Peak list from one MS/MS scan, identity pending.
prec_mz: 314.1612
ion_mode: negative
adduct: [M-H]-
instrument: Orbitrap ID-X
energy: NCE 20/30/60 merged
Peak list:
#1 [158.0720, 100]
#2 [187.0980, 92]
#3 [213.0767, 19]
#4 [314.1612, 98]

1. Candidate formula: C16H21N5O2
2. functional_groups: urea, pyridine, pyrazole
3. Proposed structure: n1(C)nccc1-c1ccc(CNC(=O)NC2CCOCC2)cn1
